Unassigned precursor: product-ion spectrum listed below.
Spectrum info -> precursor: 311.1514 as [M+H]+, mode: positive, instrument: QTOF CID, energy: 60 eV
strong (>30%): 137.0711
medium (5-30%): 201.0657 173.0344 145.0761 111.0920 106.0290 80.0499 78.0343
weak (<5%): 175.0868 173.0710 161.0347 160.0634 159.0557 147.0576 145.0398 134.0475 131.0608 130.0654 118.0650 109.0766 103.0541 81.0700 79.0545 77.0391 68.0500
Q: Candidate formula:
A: C17H18N4O2
Q: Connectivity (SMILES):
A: Cc1nn(C)c(C)c1C(=O)Nc1ccc2nc(C3CC3)oc2c1
